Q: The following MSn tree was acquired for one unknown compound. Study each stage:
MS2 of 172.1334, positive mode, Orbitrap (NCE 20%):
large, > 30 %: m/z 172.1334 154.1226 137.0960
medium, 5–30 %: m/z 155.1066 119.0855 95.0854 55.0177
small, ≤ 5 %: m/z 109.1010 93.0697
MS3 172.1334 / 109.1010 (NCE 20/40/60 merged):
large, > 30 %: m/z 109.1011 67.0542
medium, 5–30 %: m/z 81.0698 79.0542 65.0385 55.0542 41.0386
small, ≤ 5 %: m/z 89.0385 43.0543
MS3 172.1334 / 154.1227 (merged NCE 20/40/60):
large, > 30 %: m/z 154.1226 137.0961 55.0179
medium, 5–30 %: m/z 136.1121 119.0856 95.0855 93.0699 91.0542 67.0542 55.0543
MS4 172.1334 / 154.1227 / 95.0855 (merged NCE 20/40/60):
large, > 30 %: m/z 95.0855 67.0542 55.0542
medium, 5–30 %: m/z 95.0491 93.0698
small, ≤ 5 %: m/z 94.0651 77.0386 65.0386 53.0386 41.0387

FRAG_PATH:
C9H18NO2+, minus CH5NO2 gives C8H13+
C9H18NO2+, minus H2O gives C9H16NO+, minus C2H5NO gives C7H11+
State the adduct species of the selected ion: [M+H]+. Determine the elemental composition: C9H17NO2. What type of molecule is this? Amino acids, peptides, and analogues. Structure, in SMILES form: NCC1(CC(=O)O)CCCCC1. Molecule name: gabapentin.
